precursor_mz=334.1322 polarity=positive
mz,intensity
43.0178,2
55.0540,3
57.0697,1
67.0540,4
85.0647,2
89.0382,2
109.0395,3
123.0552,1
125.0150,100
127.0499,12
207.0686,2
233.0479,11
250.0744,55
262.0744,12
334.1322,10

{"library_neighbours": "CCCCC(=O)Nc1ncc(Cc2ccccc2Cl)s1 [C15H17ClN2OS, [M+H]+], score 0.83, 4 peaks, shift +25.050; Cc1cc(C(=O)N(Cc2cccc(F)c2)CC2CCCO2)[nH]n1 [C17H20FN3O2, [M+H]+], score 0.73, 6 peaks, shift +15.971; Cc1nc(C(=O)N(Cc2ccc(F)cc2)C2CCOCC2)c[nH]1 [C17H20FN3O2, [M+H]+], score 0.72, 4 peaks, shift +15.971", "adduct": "[M+H]+", "neutral_mass": "333.1244", "candidate_formulas": "C12H23ClF3N3S (-1.2 ppm), C17H20ClN3O2 (+1.6 ppm), C13H13F2N9 (-3.8 ppm), C10H22F2N3O5P (-4.8 ppm); 26 CHNOPSFCl formulas within 5 ppm", "formula": "C17H20ClN3O2", "diagnostic_ions": "125.0150 = chlorobenzyl", "groups": "amide; benzene ring; pyrazole; aryl chloride", "smiles": "Cc1cc(C(=O)NCc2ccccc2Cl)n(C2CCOCC2)n1", "instrument": "Orbitrap ID-X", "collision_energy": "merged NCE 20/30/60"}
